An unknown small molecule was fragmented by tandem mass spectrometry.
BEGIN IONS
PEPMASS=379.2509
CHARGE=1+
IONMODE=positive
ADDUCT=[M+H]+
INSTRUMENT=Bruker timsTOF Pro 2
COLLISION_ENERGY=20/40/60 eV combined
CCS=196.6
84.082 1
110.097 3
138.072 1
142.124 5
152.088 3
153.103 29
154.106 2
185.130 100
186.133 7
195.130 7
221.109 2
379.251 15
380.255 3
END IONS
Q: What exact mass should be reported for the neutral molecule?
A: 378.2431
Q: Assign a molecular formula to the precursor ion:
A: C20H32FN4O2+
Q: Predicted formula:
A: C20H31FN4O2
Q: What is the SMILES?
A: COCCN1CCC(NC(=O)N2CCN(c3ccccc3F)CC2C)CC1
